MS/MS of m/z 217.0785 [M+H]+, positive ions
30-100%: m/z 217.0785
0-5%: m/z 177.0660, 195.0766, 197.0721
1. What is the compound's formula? C9H10F2N2O2
2. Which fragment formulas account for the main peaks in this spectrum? 177.0660 C9H9N2O2+
3. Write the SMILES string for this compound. O=C(O)c1c(C(F)F)nc2n1CCCC2
4. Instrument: Orbitrap ID-X
5. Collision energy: NCE 20
